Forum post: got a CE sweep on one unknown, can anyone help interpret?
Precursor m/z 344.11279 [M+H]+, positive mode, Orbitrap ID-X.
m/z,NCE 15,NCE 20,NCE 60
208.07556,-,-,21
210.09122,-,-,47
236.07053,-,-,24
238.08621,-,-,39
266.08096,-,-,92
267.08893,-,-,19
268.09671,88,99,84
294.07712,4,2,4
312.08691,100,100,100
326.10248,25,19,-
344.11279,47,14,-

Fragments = 326.10248 C18H16NO5+; 312.08691 C17H14NO5+; 268.09671 C16H14NO3+; 267.08893 C16H13NO3+; 266.08096 C16H12NO3+; 238.08621 C15H12NO2+; 236.07053 C15H10NO2+; 210.09122 C14H12NO+
Formula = C18H17NO6
Smiles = c12cc(C(=O)O)c(-c3cc(C(=O)OC)c4n3CCCC4)cc1OCO2
Name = 6-(1-(Methoxycarbonyl)-5,6,7,8-tetrahydroindolizin-3-yl)benzo[d][1,3]dioxole-5-carboxylic acid
